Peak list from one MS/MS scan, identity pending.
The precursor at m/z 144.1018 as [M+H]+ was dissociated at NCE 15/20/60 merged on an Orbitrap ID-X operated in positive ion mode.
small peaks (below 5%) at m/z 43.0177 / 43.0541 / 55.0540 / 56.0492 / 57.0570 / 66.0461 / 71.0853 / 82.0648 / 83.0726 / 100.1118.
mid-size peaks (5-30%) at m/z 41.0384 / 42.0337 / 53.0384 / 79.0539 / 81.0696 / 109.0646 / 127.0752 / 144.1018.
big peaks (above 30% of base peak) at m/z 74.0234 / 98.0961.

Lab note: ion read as [M+H]+, so M = 144.1018 - 1.0073 = 143.0945 Da.
Unambiguously C7H13NO2: the only formula within 5 ppm (-0.7 ppm, RDBE 2).
Assign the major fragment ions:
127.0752 C7H11O2+, loss of ammonia (H3N)
109.0646 C7H9O+, loss of H5NO
98.0961 C6H12N+, loss of formic acid (or H2O + CO) (CH2O2)
81.0696 C6H9+, loss of CH5NO2
79.0539 C6H7+, loss of CH7NO2
74.0234 C2H4NO2+, loss of C5H10
53.0384 C4H5+, loss of C3H9NO2
42.0337 C2H4N+, loss of C5H10O2
41.0384 C3H5+, loss of C4H9NO2
It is C7H13NO2, C7H13NO2; SMILES string CC(C1CC1)C(N)C(=O)O.
Which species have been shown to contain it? Amanita castanopsidis
